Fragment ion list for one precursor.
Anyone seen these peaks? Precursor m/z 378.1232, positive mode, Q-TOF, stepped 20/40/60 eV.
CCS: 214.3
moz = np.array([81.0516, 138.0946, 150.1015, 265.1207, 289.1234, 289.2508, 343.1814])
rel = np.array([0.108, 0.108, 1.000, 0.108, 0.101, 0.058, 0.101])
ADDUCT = [M+H]+
FORMULA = C16H19N5O4S
SMILES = CCn1cc(C2CN(S(=O)(=O)c3ccc4[nH]c(=O)[nH]c4c3)CCO2)cn1
